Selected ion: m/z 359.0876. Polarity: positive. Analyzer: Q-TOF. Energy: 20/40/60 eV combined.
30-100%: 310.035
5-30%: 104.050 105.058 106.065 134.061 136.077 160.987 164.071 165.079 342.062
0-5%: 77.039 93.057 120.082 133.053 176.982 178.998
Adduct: [M+NH4]+
Formula: C15H13F2NO4S
Groups: ester; methoxy; aniline nitrogen; sulfonamide; benzene ring; aryl fluoride
Smiles: COC(=O)c1ccc(C)c(NS(=O)(=O)c2ccc(F)cc2F)c1
